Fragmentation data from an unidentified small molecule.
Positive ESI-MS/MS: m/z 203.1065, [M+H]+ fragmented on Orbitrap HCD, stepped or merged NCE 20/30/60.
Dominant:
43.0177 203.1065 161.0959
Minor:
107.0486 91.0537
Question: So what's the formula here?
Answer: C13H14O2
Question: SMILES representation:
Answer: CC(=O)c1ccc2c(c1)C=CC(C)(C)O2
Question: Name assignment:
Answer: Demethoxyencecalin
